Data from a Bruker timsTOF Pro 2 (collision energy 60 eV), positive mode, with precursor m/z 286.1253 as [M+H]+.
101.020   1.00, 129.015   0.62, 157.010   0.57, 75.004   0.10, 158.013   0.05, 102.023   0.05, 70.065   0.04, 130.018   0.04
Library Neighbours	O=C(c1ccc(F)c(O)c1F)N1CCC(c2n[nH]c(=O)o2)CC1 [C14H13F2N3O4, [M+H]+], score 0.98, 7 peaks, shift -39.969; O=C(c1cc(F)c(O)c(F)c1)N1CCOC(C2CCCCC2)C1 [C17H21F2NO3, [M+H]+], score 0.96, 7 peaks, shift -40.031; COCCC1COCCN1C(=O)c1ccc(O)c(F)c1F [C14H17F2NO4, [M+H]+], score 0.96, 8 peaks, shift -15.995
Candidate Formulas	C14H17F2NO3 (+1.3 ppm), C11H22Cl2FN3 (+1.9 ppm), C17H19NOS (-2.5 ppm); 25 CHNOPSFCl formulas within 10 ppm
Formula	C14H17F2NO3
Precursor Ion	C14H18F2NO3+
Groups	amide; phenol; alcohol; benzene ring; pyrrolidine; aryl fluoride
Smiles	OCCCC1CCCN1C(=O)c1cc(F)c(O)c(F)c1
